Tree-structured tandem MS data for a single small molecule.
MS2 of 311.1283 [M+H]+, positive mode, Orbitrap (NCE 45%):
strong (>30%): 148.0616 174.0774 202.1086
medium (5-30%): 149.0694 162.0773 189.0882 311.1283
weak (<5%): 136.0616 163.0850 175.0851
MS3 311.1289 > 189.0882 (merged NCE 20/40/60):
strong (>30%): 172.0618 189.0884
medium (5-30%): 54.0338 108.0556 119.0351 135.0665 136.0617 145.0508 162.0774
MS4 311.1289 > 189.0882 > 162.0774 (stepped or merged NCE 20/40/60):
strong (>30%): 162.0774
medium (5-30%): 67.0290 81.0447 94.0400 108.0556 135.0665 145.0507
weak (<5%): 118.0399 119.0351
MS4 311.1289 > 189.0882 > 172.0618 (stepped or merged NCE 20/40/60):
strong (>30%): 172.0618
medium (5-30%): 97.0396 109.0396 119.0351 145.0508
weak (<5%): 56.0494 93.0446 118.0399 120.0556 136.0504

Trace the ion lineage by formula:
C12H19N6O2S+ -(C4H10O2S)-> C8H9N6+ -(CHN)-> C7H8N5+
C12H19N6O2S+ -(C4H10O2S)-> C8H9N6+ -(H3N)-> C8H6N5+
What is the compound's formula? C12H18N6O2S
Propose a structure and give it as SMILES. CCS(=O)(=O)NC1CCN(c2ncnc3nc[nH]c23)CC1
